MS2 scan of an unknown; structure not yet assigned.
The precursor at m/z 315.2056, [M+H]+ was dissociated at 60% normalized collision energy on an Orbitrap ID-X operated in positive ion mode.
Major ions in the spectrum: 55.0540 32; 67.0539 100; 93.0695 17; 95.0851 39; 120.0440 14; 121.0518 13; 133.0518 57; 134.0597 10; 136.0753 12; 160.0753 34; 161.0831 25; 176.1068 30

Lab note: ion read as [M+H]+, so M = 315.2056 - 1.0073 = 314.1983 Da.
The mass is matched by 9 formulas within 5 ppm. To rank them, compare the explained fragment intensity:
C19H26N2O2 -3.5 ppm, 100%
C12H23FN8O +1.4 ppm, 91%
C14H27ClN6 -0.8 ppm, 57%
C17H25F3N2 +4.3 ppm, 49%
C10H28FN6O2P -3.9 ppm, 20%
C19H26N2O2 (-3.5 ppm, RDBE 8) gives the best fit to the product ions.
The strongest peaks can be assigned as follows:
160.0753 C10H10NO+, loss of C9H17NO
133.0518 C8H7NO+, loss of C11H20NO
95.0851 C7H11+, loss of C12H16N2O2
67.0539 C5H7+, loss of C14H20N2O2
55.0540 C4H7+, loss of C15H20N2O2
Bond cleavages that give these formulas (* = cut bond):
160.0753 *Oc1ccccc1N1CCC(*)C1
95.0851 *C(C1CC1)C1CC1
What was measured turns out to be COc1ccccc1N1CCC(NC(=O)C(C2CC2)C2CC2)C1, i.e. C19H26N2O2.
